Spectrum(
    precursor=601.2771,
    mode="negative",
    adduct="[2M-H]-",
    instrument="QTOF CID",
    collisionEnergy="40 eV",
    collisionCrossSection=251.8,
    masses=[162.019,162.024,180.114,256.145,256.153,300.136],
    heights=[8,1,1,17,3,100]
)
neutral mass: 301.1426
formula: C16H19N3O3
fragments: 300.136 C16H18N3O3-; 256.145 C15H18N3O-; 162.019 C8H4NO3-
rdbe: 9
smiles: CCC(CC)n1nccc1C(=O)Nc1cccc(C(=O)O)c1
name: 3-[1-(pentan-3-yl)-1H-pyrazole-5-amido]benzoic acid
